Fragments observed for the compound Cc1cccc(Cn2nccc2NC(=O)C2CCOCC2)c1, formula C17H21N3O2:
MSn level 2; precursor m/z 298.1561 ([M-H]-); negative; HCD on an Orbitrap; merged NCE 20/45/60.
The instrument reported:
strong (>30%): 298.1560
medium (5-30%): 108.0198 81.0327 186.1029
